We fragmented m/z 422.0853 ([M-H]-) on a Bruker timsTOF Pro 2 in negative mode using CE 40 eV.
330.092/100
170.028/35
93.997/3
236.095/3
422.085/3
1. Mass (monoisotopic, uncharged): 423.0923
2. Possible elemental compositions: C18H18F5NO3S (-0.4 ppm), C18H21N3O5S2 (+0.7 ppm), C17H24Cl2FN3O2S (-5.8 ppm), C12H17ClF2N9O2P (+6.2 ppm), C20H17ClF3N3O2 (-8.4 ppm); 227 CHNOPSFCl formulas within 10 ppm
3. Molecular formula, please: C18H21N3O5S2
4. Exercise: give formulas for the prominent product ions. 330.092 C16H16N3O3S-, 170.028 C7H8NO2S-
5. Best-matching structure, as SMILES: CNS(=O)(=O)c1ccc(C(=O)Nc2ccc(C)c(N3CCCS3(=O)=O)c2)cc1
